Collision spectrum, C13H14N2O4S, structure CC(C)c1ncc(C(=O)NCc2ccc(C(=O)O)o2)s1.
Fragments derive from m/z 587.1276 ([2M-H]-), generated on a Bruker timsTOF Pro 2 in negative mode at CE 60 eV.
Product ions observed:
large [above 30% of base peak] | 180.013
medium [5-30%] | 134.062, 152.018, 169.043
Collision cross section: 236.4
